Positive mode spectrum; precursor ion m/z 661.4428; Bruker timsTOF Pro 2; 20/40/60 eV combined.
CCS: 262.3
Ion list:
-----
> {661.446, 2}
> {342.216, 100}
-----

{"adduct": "[2M+Na]+", "formula": "C18H29N3O2", "precursor_ion": "C36H58N6NaO4+"}
